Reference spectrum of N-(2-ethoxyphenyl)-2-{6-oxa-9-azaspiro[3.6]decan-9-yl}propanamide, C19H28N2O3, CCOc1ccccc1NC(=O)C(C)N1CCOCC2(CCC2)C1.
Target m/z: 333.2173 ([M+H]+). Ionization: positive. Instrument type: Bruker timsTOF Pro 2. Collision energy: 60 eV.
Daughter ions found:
70.066	70	C4H8N+
72.081	13	C4H10N+
77.039	21	C6H5+
79.055	66	C6H7+
81.071	96	C6H9+
84.082	17	C5H10N+
88.077	40	C4H10NO+
91.055	18	C7H7+
100.076	57	C5H10NO+
108.082	9	C7H10N+
109.054	16	C6H7NO+
110.097	13	C7H12N+
120.045	59	C7H6NO+
136.076	29	C8H10NO+
140.108	19	C8H14NO+
168.139	100	C10H18NO+
Collision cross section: 184.4
